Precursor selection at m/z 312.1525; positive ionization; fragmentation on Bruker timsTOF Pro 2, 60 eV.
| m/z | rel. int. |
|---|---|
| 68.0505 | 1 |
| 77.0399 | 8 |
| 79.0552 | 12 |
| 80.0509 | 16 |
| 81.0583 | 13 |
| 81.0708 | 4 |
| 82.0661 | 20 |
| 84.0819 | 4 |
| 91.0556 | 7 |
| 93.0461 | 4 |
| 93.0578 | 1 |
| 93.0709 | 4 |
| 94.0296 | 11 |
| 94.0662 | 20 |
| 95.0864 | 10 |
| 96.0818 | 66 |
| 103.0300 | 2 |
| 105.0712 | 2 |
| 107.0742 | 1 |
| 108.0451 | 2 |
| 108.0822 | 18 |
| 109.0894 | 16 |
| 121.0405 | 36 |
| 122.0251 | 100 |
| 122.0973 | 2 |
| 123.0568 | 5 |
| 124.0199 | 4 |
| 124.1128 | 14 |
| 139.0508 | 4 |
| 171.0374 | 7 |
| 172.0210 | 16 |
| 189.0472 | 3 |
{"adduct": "[M+H]+", "neutral_mass": "311.1445", "precursor_ion": "C15H20F2N3O2+", "fragments": "122.0251 C6H4NO2+; 96.0818 C6H10N+; 82.0661 C5H8N+", "diagnostic_ions": "84.0819 = tetrahydropyridinium (piperidine type)", "formula": "C15H19F2N3O2", "rdbe": "7", "groups": "amide, tertiary amine, pyridine, piperidine", "smiles": "CC1(NC(=O)c2ccc(OC(F)F)nc2)CN2CCC1CC2"}
